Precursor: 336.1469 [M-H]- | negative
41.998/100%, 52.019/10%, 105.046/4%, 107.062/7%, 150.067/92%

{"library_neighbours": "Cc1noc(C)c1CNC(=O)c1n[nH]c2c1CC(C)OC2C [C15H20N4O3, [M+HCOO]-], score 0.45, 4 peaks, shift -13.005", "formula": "C18H19N5O2", "diagnostic_ions": "41.998 = cyanate", "smiles": "CC(Cc1nc(-c2ccccc2)no1)NC(=O)c1n[nH]c2c1CCC2", "instrument": "Orbitrap ID-X, MSn scans merged into one pseudo-MS2", "collision_energy": "merged NCE 15/20/40/60"}
